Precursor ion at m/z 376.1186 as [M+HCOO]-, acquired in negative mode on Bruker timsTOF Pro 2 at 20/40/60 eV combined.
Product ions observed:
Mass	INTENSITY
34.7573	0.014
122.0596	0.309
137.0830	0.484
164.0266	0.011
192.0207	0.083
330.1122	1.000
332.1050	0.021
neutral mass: 331.1200
formula: C16H18ClN5O
fragments: 330.1122 C16H17ClN5O-; 137.0830 C6H9N4-
groups: urea; benzene ring; pyrimidine; aryl chloride
name: 6-chloro-N-[2-(dimethylamino)pyrimidin-5-yl]-1,2,3,4-tetrahydroisoquinoline-2-carboxamide
smiles: CN(C)c1ncc(NC(=O)N2CCc3cc(Cl)ccc3C2)cn1
